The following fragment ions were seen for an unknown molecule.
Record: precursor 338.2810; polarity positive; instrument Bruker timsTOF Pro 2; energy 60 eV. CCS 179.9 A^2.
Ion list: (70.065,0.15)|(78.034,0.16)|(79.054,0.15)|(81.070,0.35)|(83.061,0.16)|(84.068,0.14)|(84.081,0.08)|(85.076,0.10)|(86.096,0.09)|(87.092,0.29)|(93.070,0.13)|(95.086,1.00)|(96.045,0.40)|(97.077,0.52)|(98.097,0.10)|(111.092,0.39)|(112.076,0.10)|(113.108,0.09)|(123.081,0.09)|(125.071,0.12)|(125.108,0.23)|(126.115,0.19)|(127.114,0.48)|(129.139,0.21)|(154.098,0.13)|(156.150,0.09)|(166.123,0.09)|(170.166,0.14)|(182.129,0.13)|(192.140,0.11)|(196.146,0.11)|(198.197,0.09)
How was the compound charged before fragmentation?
[M+H]+
Chemical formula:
C19H35N3O2
Molecular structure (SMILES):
C1CCCC(O)(CC(=O)N2CCC(N3CCN(C(C)C)CC3)C2)C1
